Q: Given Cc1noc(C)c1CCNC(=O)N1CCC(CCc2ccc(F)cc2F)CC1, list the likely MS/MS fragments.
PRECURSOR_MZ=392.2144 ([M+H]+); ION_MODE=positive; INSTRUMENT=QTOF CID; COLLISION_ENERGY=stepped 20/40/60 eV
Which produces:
Dominant [> 30 %]: 127.036; 226.141; 252.121; 392.216. Intermediate [5–30 %]: 153.052; 167.071. Minor [≤ 5 %]: 82.066; 141.052.
Ion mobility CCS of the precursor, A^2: 196.4
